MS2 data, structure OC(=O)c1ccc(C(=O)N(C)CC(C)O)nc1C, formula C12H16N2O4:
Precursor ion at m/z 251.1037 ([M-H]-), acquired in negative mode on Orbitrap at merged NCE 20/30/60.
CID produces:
dominant, >30%: 92.050 / 133.077 / 135.092 / 149.072 / 207.113 / 251.103
intermediate, 5-30%: 86.061
minor, <5%: 43.018 / 114.056 / 120.045 / 134.061 / 136.040 / 161.072 / 163.087 / 179.118
